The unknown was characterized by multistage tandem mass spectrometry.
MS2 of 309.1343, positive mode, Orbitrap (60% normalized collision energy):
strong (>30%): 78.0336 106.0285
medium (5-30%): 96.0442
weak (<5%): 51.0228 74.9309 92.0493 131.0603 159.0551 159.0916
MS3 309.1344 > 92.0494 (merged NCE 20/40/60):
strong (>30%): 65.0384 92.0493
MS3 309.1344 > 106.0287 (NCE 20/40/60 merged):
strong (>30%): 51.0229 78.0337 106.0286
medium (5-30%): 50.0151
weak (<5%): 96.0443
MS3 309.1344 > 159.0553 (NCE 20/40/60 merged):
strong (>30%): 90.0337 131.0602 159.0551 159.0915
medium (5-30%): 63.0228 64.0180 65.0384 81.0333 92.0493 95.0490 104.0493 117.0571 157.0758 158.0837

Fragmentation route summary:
C17H17N4O2+ -(C11H13N3O)-> C6H4NO+
ADDUCT: [M+H]+
FORMULA: C17H16N4O2
SMILES: Cc1c(NC(=O)c2cccnc2)c(=O)n(-c2ccccc2)n1C
NAME: nifenazone
